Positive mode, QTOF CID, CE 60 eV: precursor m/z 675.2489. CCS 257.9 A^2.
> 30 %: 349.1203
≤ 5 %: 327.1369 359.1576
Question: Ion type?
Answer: [2M+Na]+
Question: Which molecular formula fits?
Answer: C15H22N2O4S
